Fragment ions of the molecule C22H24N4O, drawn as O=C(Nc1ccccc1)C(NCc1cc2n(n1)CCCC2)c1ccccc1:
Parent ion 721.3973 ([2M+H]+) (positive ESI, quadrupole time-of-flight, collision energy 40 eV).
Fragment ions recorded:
large	361.203
medium	135.092	228.151
small	228.163
CCS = 269.7
